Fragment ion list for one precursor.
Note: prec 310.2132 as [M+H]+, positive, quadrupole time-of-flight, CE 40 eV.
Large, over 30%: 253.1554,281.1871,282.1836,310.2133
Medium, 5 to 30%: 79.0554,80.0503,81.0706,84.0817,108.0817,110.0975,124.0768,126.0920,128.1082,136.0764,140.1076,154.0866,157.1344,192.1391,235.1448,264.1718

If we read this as [M+H]+, the neutral should be 310.2132 - 1.0073 = 309.2059 Da.
With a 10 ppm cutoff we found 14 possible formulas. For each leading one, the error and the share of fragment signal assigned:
C9H27N9OS 0.0 ppm, 84%
C16H27N3O3 +2.2 ppm, 100%
C10H28N7O2P +5.5 ppm, 84%
Selected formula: C16H27N3O3 (error +2.2 ppm, RDBE 5).
Assign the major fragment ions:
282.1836 C14H24N3O3+, loss of ethylene (C2H4)
281.1871 C15H25N2O3+, loss of CH3N
264.1718 C14H22N3O2+, loss of C2H6O
253.1554 C13H21N2O3+, loss of C3H7N
235.1448 C13H19N2O2+, loss of C3H9NO
128.1082 C7H14NO+, loss of C9H14N2O2
126.0920 C7H12NO+, loss of C9H16N2O2
108.0817 C7H10N+, loss of C9H18N2O3
84.0817 C5H10N+, loss of C11H18N2O3
Fragment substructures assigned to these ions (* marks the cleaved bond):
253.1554 *CN(CC(C)(C)O*)C(=O)C1(C2(O)CNC2)CCC1
235.1448 *C1(C(=O)N2CC(C)(C)OC3(CNC3)C2)CCC1
128.1082 *C1(C2(O)CNC2)CCC1
126.0920 *C1(C2(O)CNC2)CCC1
These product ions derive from CC1(C)CN(C(=O)C2(C3(O)CNC3)CCC2)CC2(CNC2)O1, molecular formula C16H27N3O3.
